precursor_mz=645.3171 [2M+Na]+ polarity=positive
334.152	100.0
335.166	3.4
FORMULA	C18H21N3O2
FRAGMENTS	334.152 C18H21N3NaO2+
INSTRUMENT	Bruker timsTOF Pro 2
COLLISION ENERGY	60 eV
CCS	261.8
